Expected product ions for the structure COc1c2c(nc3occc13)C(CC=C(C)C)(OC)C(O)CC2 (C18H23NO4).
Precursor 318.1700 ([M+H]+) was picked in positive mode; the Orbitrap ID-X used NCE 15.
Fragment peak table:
218.0815 = 14 = C12H12NO3+; 286.1441 = 100 = C17H20NO3+
